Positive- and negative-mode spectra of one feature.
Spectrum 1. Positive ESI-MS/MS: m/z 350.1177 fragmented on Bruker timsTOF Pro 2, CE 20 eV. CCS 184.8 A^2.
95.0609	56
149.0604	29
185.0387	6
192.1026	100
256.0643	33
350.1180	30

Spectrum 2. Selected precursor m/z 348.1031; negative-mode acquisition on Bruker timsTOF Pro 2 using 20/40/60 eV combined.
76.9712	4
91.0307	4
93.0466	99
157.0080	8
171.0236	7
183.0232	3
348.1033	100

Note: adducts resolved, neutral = 349.1104 from 350.1177 as [M+H]+, 349.1104 from 348.1031 as [M-H]-.
Question: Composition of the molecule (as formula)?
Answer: C16H19N3O4S
Question: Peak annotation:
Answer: from the [M-H]- precursor, 171.0236 C6H7N2O2S-, 157.0080 C5H5N2O2S-, 93.0466 C5H5N2-, 91.0307 C5H3N2-, 76.9712 CHO2S-
Question: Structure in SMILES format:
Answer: CCOc1cccc(C(=O)NCCS(=O)(=O)Nc2ccccn2)c1
